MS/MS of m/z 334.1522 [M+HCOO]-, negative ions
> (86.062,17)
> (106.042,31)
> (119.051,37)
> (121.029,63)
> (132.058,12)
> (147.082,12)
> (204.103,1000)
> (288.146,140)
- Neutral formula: C14H19N5O2
- Peak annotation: 288.146 C14H18N5O2-, 204.103 C12H14NO2-, 121.029 C7H5O2-, 119.051 C8H7O-
- Neutral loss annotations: CH2O2 (formic acid from the adduct) to 288.146
- Resolved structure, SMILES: C(C)(c1nnnn1C)N1CCOC(c2cccc(O)c2)C1
- Instrument: Bruker timsTOF Pro 2
- CE: 40 eV
- Collision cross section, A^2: 171.6
